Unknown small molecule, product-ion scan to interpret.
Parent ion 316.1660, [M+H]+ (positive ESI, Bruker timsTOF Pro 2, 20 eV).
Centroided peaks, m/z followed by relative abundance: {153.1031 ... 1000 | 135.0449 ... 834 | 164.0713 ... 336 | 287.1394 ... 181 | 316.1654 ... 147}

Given [M+H]+, one obtains M = 316.1660 - 1.0073 = 315.1587 Da.
Formula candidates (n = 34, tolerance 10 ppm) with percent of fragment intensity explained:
C10H21N9OS -0.8 ppm, 100%
C17H21N3O3 +1.4 ppm, 100%
C13H17N9O +9.9 ppm, 100%
Explained-intensity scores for C17H21N3O3 and C13H17N9O are indistinguishable; the molecular formula is C17H21N3O3 (+1.4 ppm, RDBE 9).
Assign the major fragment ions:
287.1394 C16H19N2O3+, loss of CH3N
164.0713 C9H10NO2+, loss of C8H12N2O
153.1031 C8H13N2O+, loss of C9H9NO2
135.0449 C8H7O2+, loss of C9H15N3O
Rough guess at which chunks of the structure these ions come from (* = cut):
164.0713 *CNCc1cccc2c1OCO2
153.1031 *C1CCOC1c1ccnn1C
135.0449 *Cc1cccc2c1OCO2
Output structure Cn1nccc1C1OCCC1CNCc1cccc2c1OCO2, formula C17H21N3O3.
